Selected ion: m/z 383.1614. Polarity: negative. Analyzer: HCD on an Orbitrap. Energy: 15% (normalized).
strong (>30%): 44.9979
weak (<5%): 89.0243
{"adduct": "[M+HCOO]-", "neutral_mass": "338.1630", "formula": "C20H22N2O3", "smiles": "CC(Oc1ccccc1)C(=O)NCC(O)c1ccc2c(ccn2C)c1"}
